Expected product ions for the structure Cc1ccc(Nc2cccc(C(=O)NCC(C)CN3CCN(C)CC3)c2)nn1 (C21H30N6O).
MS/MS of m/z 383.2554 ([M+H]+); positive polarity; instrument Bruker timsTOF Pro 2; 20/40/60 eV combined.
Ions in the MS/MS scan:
143.061 5
156.069 8
157.076 4
183.080 3
184.088 50
211.099 10
212.083 78
241.110 4
283.156 42
383.256 100
CCS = 193.4
